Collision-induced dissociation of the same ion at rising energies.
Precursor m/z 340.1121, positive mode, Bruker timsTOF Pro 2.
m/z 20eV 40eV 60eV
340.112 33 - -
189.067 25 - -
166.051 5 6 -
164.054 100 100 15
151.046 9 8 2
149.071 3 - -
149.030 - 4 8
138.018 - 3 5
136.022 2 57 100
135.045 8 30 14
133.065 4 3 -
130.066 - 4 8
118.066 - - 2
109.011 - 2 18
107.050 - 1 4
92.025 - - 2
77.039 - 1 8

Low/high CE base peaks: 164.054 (C9H10NS+) / 136.022 (C7H6NS+).
Question: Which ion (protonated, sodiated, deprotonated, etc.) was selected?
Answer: [M+H]+
Question: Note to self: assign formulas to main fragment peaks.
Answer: 189.067 C10H9N2O2+, 164.054 C9H10NS+, 136.022 C7H6NS+, 109.011 C6H5S+
Question: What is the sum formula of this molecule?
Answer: C18H17N3O2S
Question: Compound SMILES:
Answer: COc1ccc(-c2nnc(CN3CCSc4ccccc43)o2)cc1
